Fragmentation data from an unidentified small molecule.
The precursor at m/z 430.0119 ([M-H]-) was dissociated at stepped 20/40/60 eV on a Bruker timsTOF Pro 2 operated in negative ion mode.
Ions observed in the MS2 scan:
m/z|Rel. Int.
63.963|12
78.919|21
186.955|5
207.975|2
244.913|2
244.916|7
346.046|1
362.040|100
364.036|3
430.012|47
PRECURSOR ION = C17H18BrFNO4S-
FRAGMENTS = 186.955 C7H5BrF-, 78.919 Br-, 63.963 O2S-
FORMULA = C17H19BrFNO4S
RDBE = 8
SMILES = COc1ccc(OC)c(C(C)NS(=O)(=O)Cc2ccc(Br)cc2F)c1
